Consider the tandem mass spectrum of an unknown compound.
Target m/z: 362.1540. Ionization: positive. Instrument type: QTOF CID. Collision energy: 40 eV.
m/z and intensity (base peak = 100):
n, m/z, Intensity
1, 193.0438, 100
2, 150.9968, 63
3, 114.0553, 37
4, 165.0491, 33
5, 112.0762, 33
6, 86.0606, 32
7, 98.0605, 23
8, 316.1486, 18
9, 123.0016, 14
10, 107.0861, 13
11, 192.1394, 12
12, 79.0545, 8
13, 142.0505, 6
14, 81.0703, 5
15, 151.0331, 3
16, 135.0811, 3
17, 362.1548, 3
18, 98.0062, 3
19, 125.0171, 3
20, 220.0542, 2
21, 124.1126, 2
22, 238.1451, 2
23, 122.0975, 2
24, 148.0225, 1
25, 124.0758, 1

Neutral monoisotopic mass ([M+H]+): 362.1540 - 1.0073 = 361.1467 Da
The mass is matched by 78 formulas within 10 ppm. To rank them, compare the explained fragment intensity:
C18H23N3O3S +2.0 ppm, 99%
C12H24N7O2PS +4.8 ppm, 98%
C15H24FN3O4S -1.2 ppm, 94%
C13H24ClN7OS +4.3 ppm, 84%
C11H23N9OS2 +0.1 ppm, 81%
Fragments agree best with C18H23N3O3S, which has 9 rings plus double bonds and a +2.0 ppm error.
Fragment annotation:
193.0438 C9H9N2OS+, loss of C9H15NO2
165.0491 C8H9N2S+, loss of C10H15NO3
150.9968 C6H3N2OS+, loss of C12H21NO2
114.0553 C5H8NO2+, loss of C13H16N2OS
112.0762 C6H10NO+, loss of C12H14N2O2S
Q: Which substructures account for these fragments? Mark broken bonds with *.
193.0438 *CCCc1nc(-c2cccs2)no1
150.9968 *c1nc(-c2cccs2)no1
Our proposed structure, O=C(O)C1CC2CCCCC2N1CCCc1nc(-c2cccs2)no1, matches the formula C18H23N3O3S.
